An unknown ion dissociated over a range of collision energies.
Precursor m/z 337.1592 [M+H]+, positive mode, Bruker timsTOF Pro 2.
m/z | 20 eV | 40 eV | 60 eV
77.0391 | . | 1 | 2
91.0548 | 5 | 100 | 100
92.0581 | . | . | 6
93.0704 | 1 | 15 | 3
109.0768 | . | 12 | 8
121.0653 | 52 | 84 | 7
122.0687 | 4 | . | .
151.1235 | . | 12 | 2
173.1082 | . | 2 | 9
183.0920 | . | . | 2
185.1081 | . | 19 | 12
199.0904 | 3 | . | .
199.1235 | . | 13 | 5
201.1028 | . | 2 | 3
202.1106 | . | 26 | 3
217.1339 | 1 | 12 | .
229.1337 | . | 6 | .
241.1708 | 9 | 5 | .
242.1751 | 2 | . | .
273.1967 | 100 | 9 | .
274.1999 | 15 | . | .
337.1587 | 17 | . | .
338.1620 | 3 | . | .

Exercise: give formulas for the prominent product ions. 151.1235 C9H15N2+, 121.0653 C8H9O+, 109.0768 C6H9N2+, 93.0704 C7H9+, 91.0548 C7H7+. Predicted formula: C17H24N2O3S. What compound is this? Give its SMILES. CCCCn1c(S(=O)(=O)Cc2ccccc2OC)nc(C)c1C.
